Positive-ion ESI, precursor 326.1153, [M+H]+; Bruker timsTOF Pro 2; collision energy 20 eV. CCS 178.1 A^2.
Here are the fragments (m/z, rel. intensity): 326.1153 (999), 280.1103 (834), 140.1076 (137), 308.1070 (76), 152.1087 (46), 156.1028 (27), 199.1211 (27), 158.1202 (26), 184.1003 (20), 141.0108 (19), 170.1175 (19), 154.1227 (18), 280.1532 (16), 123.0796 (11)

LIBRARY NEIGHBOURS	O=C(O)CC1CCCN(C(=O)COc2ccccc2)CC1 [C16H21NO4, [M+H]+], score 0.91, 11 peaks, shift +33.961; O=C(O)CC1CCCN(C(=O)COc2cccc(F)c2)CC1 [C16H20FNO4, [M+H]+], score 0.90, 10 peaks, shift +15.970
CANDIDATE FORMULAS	C16H20ClNO4 (-0.2 ppm), C11H17F2N3O6 (-1.6 ppm), C10H21ClN5O3P (+3.0 ppm), C11H16N7O3P (+8.6 ppm); 56 CHNOPSFCl formulas within 10 ppm
FORMULA	C16H20ClNO4
FRAGMENTS	308.1070 C16H19ClNO3+; 280.1103 C15H19ClNO2+; 152.1087 C9H14NO+; 140.1076 C8H14NO+
GROUPS	carboxylic acid, amide, benzene ring, aryl chloride
SMILES	O=C(O)CC1CCCN(C(=O)COc2ccc(Cl)cc2)CC1
NAME	2-{1-[2-(4-chlorophenoxy)acetyl]azepan-4-yl}acetic acid
